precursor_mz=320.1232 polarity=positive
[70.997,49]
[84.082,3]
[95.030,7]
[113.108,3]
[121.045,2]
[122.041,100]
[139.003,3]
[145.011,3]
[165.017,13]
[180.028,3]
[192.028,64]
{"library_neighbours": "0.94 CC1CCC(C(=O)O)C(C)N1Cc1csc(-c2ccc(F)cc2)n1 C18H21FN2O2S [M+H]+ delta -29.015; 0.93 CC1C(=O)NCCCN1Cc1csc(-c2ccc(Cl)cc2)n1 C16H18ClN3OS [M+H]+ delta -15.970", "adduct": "[M+H]+", "formula": "C16H18FN3OS", "smiles": "CC1C(=O)NCCCN1Cc1csc(-c2ccc(F)cc2)n1", "instrument": "Bruker timsTOF Pro 2", "collision_energy": "60 eV", "ccs": "170.3"}
